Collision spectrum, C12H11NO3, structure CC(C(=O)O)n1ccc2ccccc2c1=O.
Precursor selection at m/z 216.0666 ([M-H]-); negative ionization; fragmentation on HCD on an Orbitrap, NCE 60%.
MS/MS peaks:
40.0189 -> 27 / 41.9981 -> 32 / 116.0503 -> 5 / 128.0504 -> 5 / 144.0453 -> 100 / 157.0531 -> 27
